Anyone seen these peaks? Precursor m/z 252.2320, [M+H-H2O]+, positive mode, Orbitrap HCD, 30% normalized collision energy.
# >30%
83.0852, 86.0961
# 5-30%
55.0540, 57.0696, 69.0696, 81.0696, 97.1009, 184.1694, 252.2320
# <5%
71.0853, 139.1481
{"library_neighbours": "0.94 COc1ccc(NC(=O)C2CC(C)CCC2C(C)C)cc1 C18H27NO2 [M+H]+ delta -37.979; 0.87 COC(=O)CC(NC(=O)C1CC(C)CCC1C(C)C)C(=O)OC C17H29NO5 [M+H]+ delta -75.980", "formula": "C16H31NO2", "fragments": "97.1009 C7H13+; 86.0961 C5H12N+; 83.0852 C6H11+; 69.0696 C5H9+; 57.0696 C4H9+", "groups": "amide; alcohol", "smiles": "CCCCC1CCC(C(=O)NCC(C)(O)CC)CC1"}
